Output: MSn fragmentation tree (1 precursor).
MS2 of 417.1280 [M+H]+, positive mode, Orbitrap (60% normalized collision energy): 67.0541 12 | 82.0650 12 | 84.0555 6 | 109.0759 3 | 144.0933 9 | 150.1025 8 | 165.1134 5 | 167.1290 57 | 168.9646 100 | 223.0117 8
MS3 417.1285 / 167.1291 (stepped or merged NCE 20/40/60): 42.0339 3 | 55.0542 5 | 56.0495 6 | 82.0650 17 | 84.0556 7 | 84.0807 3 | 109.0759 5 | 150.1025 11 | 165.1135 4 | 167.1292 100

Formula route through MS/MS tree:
C20H26BrN4O+, minus C12H11BrO gives C8H15N4+
{"formula": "C20H25BrN4O", "smiles": "Cn1cnnc1C1CCN(C(=O)C2(c3cccc(Br)c3)CCCC2)CC1"}
